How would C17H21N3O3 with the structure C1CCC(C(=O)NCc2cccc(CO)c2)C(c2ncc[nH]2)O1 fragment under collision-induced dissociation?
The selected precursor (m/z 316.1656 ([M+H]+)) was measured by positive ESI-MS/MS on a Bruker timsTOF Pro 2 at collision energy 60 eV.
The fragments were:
[77.0393] 58 | [81.0454] 61 | [82.0528] 36 | [91.0549] 40 | [92.0500] 21 | [95.0611] 14 | [105.0453] 16 | [106.0530] 37 | [107.0609] 100 | [108.0685] 73 | [111.0446] 35 | [119.0610] 44 | [120.0678] 25 | [121.0666] 99 | [132.0686] 17 | [133.0400] 14 | [133.0765] 60 | [135.0921] 32 | [153.1028] 20
Collision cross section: 170.9
